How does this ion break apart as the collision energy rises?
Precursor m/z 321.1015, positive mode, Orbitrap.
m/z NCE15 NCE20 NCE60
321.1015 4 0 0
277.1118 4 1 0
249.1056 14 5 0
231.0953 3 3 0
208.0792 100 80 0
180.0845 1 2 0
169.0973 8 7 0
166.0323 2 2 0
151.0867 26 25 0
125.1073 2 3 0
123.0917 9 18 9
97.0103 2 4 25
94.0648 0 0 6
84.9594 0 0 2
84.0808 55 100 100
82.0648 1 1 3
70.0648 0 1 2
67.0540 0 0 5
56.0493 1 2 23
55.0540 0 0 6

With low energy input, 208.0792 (C11H14NOS+) is the prominent product ion; with high energy input, 84.0808 (C5H10N+) is.
Question: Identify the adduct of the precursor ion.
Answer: [M+H]+
Question: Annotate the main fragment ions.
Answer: 208.0792 C11H14NOS+, 97.0103 C5H5S+, 84.0808 C5H10N+, 56.0493 C3H6N+
Question: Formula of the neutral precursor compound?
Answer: C14H16N4O3S
Question: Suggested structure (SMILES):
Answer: O=C(O)c1cn(C2CCCN(C(=O)Cc3ccsc3)C2)nn1
